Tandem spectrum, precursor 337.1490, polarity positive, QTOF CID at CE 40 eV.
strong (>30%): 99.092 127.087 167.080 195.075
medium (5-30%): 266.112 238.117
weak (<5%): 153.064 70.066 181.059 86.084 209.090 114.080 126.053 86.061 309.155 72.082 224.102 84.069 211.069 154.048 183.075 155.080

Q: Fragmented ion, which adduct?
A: [M+H]+
Q: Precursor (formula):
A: C13H20F3N4O3+
Q: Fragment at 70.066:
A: C4H8N+
Q: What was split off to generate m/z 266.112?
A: C3H5NO
Q: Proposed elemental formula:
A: C13H19F3N4O3
Q: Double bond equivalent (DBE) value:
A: 5
Q: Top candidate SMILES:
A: N1(CC(=O)N2CCN(CC(F)(F)F)C(=O)C2)CCN(C)C(=O)C1
